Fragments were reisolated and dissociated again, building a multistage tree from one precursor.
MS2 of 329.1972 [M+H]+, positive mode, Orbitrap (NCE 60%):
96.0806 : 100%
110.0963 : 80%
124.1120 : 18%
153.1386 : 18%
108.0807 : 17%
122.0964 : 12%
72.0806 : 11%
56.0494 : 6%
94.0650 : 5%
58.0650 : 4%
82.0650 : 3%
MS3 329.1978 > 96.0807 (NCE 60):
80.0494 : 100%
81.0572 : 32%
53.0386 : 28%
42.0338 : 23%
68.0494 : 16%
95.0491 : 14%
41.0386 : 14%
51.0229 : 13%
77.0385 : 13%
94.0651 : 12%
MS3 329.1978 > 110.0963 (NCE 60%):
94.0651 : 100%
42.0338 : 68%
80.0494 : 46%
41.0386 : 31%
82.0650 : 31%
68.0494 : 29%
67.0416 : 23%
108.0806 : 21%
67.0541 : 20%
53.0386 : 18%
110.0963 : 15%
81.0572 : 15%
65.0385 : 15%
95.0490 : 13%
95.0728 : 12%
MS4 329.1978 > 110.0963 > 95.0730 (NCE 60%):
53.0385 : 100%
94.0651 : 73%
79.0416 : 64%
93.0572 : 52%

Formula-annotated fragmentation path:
C18H25N4O2+ -(C12H15N3O2)-> C6H10N+
C18H25N4O2+ -(C11H13N3O2)-> C7H12N+ -(CH3)-> C6H9N+
Molecular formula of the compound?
C18H24N4O2
Give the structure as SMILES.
COc1ccc(-c2noc(C(C)N3CCC4(CCNC4)C3)n2)cc1
Identify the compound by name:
2-{1-[3-(4-methoxyphenyl)-1,2,4-oxadiazol-5-yl]ethyl}-2,7-diazaspiro[4.4]nonane
